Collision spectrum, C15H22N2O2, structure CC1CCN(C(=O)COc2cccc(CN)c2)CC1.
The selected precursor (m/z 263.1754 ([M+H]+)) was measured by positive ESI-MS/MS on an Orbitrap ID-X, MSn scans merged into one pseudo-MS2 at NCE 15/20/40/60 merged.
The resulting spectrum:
mz:56.049 int:17; mz:65.039 int:4; mz:69.057 int:5; mz:79.054 int:3; mz:82.065 int:5; mz:91.054 int:30; mz:93.070 int:11; mz:95.049 int:12; mz:96.081 int:8; mz:98.096 int:62; mz:109.065 int:11; mz:110.096 int:8; mz:111.104 int:6; mz:112.112 int:6; mz:121.065 int:20; mz:149.060 int:3; mz:218.154 int:38; mz:246.149 int:100; mz:263.176 int:13
